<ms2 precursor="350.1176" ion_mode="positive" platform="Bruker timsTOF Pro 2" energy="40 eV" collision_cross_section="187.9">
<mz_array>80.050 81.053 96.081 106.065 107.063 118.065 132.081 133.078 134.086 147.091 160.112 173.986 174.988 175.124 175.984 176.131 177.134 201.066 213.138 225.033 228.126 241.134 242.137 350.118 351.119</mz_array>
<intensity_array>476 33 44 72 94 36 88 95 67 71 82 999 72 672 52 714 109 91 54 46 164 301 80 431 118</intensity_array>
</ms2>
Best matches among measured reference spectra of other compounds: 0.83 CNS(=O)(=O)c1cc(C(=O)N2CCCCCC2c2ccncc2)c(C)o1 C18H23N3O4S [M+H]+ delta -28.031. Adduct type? [M+H]+. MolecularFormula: C16H19N3O4S. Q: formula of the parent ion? C16H20N3O4S+. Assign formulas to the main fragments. 241.134 C15H17N2O+; 176.131 C11H16N2+; 175.124 C11H15N2+; 173.986 C5H4NO4S+; 80.050 C5H6N+. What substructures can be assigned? amide; sulfonamide; pyridine; furan. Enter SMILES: NS(=O)(=O)c1cc(C(=O)N2CCCCCC2c2ccncc2)co1.
